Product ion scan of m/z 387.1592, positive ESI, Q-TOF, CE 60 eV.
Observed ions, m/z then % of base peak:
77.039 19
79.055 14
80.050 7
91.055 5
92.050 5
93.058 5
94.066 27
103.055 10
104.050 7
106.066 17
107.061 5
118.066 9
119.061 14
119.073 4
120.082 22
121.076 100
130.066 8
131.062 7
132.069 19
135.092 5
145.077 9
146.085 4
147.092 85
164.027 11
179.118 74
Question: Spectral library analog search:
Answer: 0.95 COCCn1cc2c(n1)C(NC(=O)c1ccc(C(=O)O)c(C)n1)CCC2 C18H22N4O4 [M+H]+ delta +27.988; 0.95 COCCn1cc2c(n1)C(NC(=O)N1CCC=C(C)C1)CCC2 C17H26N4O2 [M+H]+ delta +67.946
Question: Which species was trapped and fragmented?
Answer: [M+H]+
Question: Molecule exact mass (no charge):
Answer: 386.1510
Question: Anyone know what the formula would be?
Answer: C20H23ClN4O2
Question: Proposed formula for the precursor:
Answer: C20H24ClN4O2+
Question: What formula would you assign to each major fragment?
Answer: 179.118 C10H15N2O+, 147.092 C9H11N2+, 121.076 C7H9N2+
Question: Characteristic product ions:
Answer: 77.039 = phenyl
Question: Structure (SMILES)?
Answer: COCCn1cc2c(n1)C(NC(=O)Cc1c[nH]c3ccc(Cl)cc13)CCC2
